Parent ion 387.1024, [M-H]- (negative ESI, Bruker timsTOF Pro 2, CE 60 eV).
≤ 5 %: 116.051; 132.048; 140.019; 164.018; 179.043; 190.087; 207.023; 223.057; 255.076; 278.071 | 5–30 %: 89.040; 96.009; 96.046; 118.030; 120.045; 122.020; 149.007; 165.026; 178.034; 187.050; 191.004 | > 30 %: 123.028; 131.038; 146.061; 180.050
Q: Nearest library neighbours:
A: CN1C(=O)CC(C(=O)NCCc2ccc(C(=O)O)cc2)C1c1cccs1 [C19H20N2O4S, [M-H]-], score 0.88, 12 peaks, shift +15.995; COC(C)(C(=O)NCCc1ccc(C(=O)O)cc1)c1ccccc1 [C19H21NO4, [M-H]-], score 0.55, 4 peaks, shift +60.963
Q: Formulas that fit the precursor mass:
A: C19H20N2O5S (+1.0 ppm), C20H22ClN2O2P (-2.7 ppm), C16H19ClF2N4O3 (-4.4 ppm), C17H17FN6O2S (-5.4 ppm); 163 CHNOPSFCl formulas within 10 ppm
Q: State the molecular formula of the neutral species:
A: C19H20N2O5S
Q: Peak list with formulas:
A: 146.061 C9H8NO-; 131.038 C8H5NO-; 123.028 C7H7S-
Q: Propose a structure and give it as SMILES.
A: COc1ccc(CNC(=O)C2CC(=O)N(C)C2c2cccs2)cc1C(=O)O
